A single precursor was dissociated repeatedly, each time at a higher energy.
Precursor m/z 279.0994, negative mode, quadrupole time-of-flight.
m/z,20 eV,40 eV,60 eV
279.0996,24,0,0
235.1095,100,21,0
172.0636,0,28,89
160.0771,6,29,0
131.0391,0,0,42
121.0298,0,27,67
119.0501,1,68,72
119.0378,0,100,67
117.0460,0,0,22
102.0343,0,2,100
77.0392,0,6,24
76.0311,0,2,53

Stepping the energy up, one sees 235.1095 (C12H15N2O3-) lose its lead to 102.0343 (C7H4N-).
Adduct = [M-H]-
Fragments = 235.1095 C12H15N2O3-, 160.0771 C10H10NO-, 131.0391 C8H5NO-, 121.0298 C7H5O2-, 119.0378 C7H5NO-, 102.0343 C7H4N-, 77.0392 C6H5-, 76.0311 C6H4-
Formula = C13H16N2O5
Smiles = COCC(C)(NC(=O)c1ccc(C(=O)O)cc1)C(N)=O
